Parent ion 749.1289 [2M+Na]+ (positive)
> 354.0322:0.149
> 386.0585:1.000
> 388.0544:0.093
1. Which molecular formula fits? C16H14FN3O4S
2. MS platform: Bruker timsTOF Pro 2
3. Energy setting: stepped 20/40/60 eV
4. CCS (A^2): 253.5
